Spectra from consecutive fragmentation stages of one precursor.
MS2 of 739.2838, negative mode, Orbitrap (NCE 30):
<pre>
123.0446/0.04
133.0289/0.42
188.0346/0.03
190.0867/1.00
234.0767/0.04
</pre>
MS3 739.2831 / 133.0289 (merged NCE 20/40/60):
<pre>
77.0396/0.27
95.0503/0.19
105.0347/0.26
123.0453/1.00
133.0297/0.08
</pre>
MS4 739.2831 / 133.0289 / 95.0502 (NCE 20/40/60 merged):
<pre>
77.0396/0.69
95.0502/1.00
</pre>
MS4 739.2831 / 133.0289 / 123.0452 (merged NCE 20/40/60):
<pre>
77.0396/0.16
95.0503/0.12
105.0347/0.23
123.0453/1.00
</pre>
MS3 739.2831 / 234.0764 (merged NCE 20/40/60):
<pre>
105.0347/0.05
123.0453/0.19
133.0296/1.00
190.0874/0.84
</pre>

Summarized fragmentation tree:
C37H47N4O8S2-, minus C29H42N4O6S2 gives C8H5O2-
Question: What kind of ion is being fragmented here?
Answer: [M-H]-
Question: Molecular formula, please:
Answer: C37H48N4O8S2
Question: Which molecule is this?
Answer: Odevixibat
Question: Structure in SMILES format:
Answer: CCCCC1(CCCC)CN(c2ccccc2)c2cc(SC)c(OCC(=O)NC(C(=O)NC(CC)C(=O)O)c3ccc(O)cc3)cc2S(=O)(=O)N1
